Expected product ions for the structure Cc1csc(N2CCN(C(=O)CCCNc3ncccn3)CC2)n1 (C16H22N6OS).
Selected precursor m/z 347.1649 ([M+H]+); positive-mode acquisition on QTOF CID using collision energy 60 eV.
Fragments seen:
ion 73.012: 6
ion 79.030: 7
ion 96.057: 32
ion 100.022: 4
ion 108.056: 31
ion 112.077: 5
ion 114.038: 20
ion 119.061: 7
ion 125.018: 29
ion 136.088: 8
ion 139.034: 14
ion 140.029: 12
ion 140.054: 5
ion 141.049: 29
ion 146.072: 22
ion 152.041: 10
ion 164.083: 11
ion 167.065: 100
ion 168.063: 24
ion 184.090: 4
CCS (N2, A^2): 186.8
